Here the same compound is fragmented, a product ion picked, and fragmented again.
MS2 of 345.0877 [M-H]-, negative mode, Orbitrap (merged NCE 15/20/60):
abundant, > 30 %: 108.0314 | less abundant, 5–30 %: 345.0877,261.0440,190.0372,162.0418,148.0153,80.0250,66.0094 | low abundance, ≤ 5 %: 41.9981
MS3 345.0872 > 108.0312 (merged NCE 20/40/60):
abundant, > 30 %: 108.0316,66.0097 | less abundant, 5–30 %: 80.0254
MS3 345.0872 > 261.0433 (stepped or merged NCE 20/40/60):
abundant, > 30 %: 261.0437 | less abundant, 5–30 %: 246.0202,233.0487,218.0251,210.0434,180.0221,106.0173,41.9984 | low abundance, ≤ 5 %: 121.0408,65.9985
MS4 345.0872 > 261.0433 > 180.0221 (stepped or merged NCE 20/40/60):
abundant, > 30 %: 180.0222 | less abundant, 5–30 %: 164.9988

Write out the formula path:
C15H14ClN6O2- -(C12H12ClNO2)-> C3H2N5-
C15H14ClN6O2- -(C2H4N4)-> C13H10ClN2O2- -(C4H3NO)-> C9H7ClNO-
Q: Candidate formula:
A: C15H15ClN6O2
Q: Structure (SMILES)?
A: CN(Cc1ccc(Cl)cc1)C(=O)CCc1nc(-c2ncn[nH]2)no1
